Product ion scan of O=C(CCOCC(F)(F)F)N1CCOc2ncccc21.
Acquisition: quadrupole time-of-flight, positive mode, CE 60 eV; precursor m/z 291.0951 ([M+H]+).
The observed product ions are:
#1 {78.0344, 0.95}
#2 {80.0499, 0.42}
#3 {82.0661, 0.94}
#4 {92.0500, 0.95}
#5 {109.0768, 0.61}
#6 {113.0218, 0.77}
#7 {119.0611, 0.81}
#8 {137.0722, 1.00}
Ion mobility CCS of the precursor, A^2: 155.8
